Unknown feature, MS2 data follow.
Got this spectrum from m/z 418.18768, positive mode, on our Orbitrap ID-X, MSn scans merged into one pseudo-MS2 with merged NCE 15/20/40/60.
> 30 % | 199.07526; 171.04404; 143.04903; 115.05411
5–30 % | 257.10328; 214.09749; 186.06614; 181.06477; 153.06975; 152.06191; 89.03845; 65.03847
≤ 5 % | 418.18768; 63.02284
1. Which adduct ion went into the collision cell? [M+H]+
2. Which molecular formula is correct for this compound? C23H23N5O3
3. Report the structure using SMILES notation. Cc1cc(NC(=O)c2c(OCC)ccc3ccccc23)n(-c2nc(=O)cc(CC)[nH]2)n1
